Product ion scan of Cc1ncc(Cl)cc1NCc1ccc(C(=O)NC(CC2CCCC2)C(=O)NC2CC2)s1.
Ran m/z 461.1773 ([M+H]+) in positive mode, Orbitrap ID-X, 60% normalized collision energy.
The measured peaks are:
110.9895 | 17
123.9972 | 7
144.0205 | 2
201.0478 | 6
203.0370 | 5
204.0445 | 7
222.0012 | 3
237.0247 | 100
265.0196 | 16
